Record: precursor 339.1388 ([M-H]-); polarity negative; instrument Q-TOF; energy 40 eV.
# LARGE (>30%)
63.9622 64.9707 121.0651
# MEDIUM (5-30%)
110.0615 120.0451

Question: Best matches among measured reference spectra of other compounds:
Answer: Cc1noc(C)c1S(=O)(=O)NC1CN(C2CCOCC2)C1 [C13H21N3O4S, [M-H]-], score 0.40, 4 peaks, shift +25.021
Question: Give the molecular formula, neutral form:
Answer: C16H24N2O4S
Question: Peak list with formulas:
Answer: 121.0651 C8H9O-; 110.0615 C6H8NO-; 64.9707 HO2S-; 63.9622 O2S-
Question: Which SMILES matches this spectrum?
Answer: CCOc1ccc(CN(C)C(=O)NCC2CCS(=O)(=O)C2)cc1
